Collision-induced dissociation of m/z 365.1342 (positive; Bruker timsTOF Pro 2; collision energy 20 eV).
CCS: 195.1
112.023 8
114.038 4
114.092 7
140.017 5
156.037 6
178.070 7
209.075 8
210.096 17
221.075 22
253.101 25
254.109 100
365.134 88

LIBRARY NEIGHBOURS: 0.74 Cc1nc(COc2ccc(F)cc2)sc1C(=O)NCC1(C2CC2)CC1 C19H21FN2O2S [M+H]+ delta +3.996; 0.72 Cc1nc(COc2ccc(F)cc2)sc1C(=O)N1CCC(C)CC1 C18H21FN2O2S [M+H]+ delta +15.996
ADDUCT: [M+H]+
NEUTRAL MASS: 364.1257
FORMULA: C18H21FN2O3S
FRAGMENTS: 114.092 C6H12NO+
SMILES: COCC(NC(=O)c1sc(COc2ccc(F)cc2)nc1C)C1CC1
NAME: N-(1-cyclopropyl-2-methoxyethyl)-2-[(4-fluorophenoxy)methyl]-4-methyl-1,3-thiazole-5-carboxamide
